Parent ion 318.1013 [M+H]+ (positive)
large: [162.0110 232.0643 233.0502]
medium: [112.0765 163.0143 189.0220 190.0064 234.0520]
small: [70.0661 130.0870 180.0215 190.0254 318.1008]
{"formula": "C16H16ClN3O2", "fragments": "233.0502 C12H10ClN2O+; 232.0643 C12H11ClN3+; 162.0110 C9H5ClN+", "smiles": "CC1CC(=O)NCCN1C(=O)c1ccc2ccc(Cl)cc2n1", "instrument": "Bruker timsTOF Pro 2", "collision_energy": "40 eV", "ccs": "169.0"}
